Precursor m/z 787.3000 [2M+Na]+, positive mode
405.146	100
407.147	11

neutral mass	382.1562
formula	C18H26N2O5S
instrument	Bruker timsTOF Pro 2
collision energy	40 eV
ccs	271.9
